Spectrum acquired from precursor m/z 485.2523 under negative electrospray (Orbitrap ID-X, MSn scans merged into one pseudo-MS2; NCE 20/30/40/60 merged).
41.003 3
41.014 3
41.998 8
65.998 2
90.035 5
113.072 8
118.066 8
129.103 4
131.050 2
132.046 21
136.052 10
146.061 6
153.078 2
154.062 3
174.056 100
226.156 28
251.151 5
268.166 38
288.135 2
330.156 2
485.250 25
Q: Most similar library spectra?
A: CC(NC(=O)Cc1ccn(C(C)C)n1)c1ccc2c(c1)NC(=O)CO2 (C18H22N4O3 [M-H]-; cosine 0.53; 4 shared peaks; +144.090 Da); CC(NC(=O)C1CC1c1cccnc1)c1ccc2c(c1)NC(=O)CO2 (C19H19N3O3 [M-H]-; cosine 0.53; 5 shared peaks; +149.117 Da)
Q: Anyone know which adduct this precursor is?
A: [M-H]-
Q: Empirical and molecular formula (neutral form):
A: C24H34N6O5
Q: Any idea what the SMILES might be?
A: C(CCN=C(N)N)C(NC(=O)C(CC(C)C)NC(C)=O)C(=O)Nc1ccc2c(C)cc(=O)oc2c1
Q: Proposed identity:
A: Ac-Leu-Arg-AMC
